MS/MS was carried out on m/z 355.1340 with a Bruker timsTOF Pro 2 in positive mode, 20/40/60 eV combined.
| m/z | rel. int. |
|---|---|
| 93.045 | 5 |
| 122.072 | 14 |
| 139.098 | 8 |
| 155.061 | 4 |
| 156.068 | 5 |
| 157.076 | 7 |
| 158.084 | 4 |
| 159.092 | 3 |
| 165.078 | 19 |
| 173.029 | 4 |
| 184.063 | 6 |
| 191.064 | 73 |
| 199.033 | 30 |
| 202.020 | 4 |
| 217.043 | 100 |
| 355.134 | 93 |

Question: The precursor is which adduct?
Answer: [M+H]+
Question: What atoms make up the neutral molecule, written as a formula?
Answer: C17H18N6OS
Question: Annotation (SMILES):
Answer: Cc1cc(-c2ncccc2NC(=O)NC2CCc3ncnn3C2)cs1
